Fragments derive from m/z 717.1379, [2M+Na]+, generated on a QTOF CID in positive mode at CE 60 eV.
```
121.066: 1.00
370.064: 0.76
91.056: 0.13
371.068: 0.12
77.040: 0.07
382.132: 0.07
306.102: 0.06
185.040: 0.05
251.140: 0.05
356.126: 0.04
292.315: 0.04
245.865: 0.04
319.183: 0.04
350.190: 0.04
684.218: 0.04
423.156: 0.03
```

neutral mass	347.0740
formula	C16H14FN3O3S
groups	sulfone, methoxy, benzene ring, aryl fluoride
smiles	COc1cccc(CS(=O)(=O)c2nnc(-c3ccccc3F)[nH]2)c1
